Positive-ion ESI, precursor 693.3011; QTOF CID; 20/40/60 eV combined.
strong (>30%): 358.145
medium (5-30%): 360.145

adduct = [2M+Na]+
formula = C18H25NO3S
rdbe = 7
